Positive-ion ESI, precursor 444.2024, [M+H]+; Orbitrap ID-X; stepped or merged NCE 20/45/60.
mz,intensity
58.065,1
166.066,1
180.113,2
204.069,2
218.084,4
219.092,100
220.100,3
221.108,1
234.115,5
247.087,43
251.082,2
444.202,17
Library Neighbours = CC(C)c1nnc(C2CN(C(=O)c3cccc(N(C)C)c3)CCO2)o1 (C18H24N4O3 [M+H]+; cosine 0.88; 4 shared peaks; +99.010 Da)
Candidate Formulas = C21H29F3N3O2P (+0.4 ppm), C12H27ClF5N9O (+0.9 ppm), C25H25N5O3 (-1.4 ppm), C16H30F5NO7 (+2.0 ppm), C18H31F2NO9 (-3.5 ppm); 66 CHNOPSFCl formulas within 5 ppm
Formula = C25H25N5O3
Fragments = 247.087 C16H11N2O+, 234.115 C16H14N2+, 219.092 C15H11N2+, 218.084 C15H10N2+
Groups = amide, imide, urea, benzene ring, pyridine, pyrrolidine
Smiles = Cc1ccc2nc(-c3cccnc3)cc(C(=O)N3CCCC3CC3(C)NC(=O)NC3=O)c2c1
